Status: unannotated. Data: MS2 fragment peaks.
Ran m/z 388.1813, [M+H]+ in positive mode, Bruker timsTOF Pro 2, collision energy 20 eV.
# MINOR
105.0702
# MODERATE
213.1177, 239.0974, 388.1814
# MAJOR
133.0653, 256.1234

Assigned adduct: [M+H]+. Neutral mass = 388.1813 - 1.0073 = 387.1740 Da.
80 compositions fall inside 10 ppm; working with C19H25N5O2S (+2.9 ppm; RDBE 10).
Subformula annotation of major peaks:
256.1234 C10H18N5OS+, loss of C9H8O
239.0974 C10H15N4OS+, loss of C9H11NO
213.1177 C9H17N4S+, loss of C10H9NO2
133.0653 C9H9O+, loss of C10H17N5OS
105.0702 C8H9+, loss of C11H17N5O2S
Compound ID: N-(3,4-dihydro-2H-1-benzopyran-4-yl)-4-(3-ethyl-1,2,4-thiadiazol-5-yl)-1,4-diazepane-1-carboxamide; molecular formula C19H25N5O2S; SMILES c12ccccc1C(NC(=O)N1CCCN(c3nc(CC)ns3)CC1)CCO2
